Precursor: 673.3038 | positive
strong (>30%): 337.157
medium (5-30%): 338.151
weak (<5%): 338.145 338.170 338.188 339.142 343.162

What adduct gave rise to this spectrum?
[2M+H]+
What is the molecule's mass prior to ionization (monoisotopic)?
336.1485
Formula:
C17H21FN2O4
Instrument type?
Bruker timsTOF Pro 2
Collision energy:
20 eV
Collision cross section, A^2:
242.9
